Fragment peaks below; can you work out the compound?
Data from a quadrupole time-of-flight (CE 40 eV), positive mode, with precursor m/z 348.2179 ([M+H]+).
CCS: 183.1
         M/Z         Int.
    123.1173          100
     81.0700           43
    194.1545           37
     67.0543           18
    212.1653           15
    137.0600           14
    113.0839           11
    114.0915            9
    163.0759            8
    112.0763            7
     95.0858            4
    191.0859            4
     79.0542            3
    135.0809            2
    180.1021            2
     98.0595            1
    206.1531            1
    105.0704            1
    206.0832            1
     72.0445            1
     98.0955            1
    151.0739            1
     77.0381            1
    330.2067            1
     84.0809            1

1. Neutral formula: C20H29NO4
2. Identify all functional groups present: amide; alcohol; methoxy; benzene ring
3. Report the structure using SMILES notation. COc1ccc2c(c1)OCCN(C(=O)C(C)(C)C1CCC(O)CC1)C2
